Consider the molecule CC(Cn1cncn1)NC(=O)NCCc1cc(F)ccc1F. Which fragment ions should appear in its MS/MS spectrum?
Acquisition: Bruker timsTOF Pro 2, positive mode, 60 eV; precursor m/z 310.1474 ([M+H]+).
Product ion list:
141.052(17) <C8H7F2+>
129.045(7)
121.045(53) <C8H6F+>
101.039(100)
95.030(5) <C6H4F+>
75.024(17)
74.016(4)
